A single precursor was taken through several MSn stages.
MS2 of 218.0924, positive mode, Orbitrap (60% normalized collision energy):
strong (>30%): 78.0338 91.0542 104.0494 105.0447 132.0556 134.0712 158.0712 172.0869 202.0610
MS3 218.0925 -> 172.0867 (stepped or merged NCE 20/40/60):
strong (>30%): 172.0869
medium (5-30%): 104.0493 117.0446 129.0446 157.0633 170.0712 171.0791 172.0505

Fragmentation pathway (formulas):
C11H12N3O2+ -(CH2O2)-> C10H10N3+
Which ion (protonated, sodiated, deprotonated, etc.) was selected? [M+H]+
So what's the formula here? C11H11N3O2
Report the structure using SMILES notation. Cn1ncc2c(C(=O)O)cc(C3CC3)nc21
